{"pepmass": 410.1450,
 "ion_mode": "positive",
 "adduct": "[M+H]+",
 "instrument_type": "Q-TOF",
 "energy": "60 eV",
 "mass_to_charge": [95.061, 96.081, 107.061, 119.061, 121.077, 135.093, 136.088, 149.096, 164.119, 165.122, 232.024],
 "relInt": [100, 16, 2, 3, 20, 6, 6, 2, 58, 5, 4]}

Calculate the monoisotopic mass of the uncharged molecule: 409.1373
State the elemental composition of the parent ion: C21H21FN5OS+
Name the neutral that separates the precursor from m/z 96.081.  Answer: C15H11FN4OS
So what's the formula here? C21H20FN5OS
How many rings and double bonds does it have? 14
Which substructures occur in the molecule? tertiary amine, benzene ring, piperidine, thiophene, imidazole, pyrimidine, aryl fluoride
Best-matching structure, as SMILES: O=c1[nH]c(CN2CCCC(c3ncc[nH]3)C2)nc2cc(-c3ccc(F)cc3)sc12
